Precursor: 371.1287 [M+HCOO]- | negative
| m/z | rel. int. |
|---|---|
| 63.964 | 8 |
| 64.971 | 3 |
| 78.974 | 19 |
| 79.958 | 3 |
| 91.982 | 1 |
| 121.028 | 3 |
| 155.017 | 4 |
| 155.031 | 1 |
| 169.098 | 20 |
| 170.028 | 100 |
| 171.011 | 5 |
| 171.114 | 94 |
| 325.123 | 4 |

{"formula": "C15H22N2O4S", "smiles": "C(O)CNC(=O)C1CCN(S(=O)(=O)Cc2ccccc2)CC1", "name": "N-(2-hydroxyethyl)-1-phenylmethanesulfonylpiperidine-4-carboxamide", "instrument": "Bruker timsTOF Pro 2", "collision_energy": "40 eV", "ccs": "182.4"}
